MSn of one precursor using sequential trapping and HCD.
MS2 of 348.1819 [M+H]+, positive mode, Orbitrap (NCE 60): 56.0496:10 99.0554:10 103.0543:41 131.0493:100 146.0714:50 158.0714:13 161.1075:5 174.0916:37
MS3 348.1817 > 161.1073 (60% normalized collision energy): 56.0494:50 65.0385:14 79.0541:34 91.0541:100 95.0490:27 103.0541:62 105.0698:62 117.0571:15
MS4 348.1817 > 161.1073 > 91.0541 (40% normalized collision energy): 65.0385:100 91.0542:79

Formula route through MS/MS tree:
C20H22N5O+ -(C10H9N3O)-> C10H13N2+ -(C3H6N2)-> C7H7+
- Molecular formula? C20H21N5O
- Candidate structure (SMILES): c1ccc(C2CC(=O)NCCN2Cc2ncnn2-c2ccccc2)cc1
